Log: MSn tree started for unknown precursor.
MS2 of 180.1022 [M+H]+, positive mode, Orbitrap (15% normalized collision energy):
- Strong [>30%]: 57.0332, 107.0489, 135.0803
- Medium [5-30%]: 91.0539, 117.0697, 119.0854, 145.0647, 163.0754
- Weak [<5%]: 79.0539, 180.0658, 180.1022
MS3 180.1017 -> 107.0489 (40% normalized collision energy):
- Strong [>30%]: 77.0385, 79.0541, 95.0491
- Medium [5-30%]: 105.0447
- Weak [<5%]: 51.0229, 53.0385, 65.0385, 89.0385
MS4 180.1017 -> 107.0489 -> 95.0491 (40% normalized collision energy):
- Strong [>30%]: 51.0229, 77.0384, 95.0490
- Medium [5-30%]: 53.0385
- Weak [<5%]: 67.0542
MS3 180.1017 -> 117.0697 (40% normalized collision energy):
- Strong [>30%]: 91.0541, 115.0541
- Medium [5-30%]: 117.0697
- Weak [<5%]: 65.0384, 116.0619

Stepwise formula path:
C10H14NO2+ -(C3H7NO)-> C7H7O+ -(C)-> C6H7O+
C10H14NO2+ -(CH5NO2)-> C9H9+
Question: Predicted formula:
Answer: C10H13NO2
Question: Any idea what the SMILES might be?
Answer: CCC(N)(C(=O)O)c1ccccc1
Question: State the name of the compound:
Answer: 2-amino-2-phenylbutanoic acid
